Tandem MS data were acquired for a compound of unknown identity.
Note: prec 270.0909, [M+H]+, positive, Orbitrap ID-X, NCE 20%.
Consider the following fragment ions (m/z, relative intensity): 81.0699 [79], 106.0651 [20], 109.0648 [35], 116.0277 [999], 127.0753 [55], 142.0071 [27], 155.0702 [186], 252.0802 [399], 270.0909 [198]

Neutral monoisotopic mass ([M+H]+): 270.0909 - 1.0073 = 269.0836 Da
Tolerance 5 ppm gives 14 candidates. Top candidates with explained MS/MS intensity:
C11H15N3O3S +0.8 ppm, 100%
C9H17FNO5P +2.9 ppm, 97%
C8H16FN3O4S -3.5 ppm, 97%
Top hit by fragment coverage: C11H15N3O3S [+0.8 ppm, RDBE 6]
What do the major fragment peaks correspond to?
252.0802 C11H14N3O2S+, loss of water (H2O)
155.0702 C8H11O3+, loss of C3H5N3S
127.0753 C7H11O2+, loss of C4H5N3OS
116.0277 C3H6N3S+, loss of C8H10O3
109.0648 C7H9O+, loss of C4H7N3O2S
81.0699 C6H9+, loss of C5H7N3O3S
The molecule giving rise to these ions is Cc1nnc(NC(=O)C2CCCCC2C(=O)O)s1 (C11H15N3O3S).
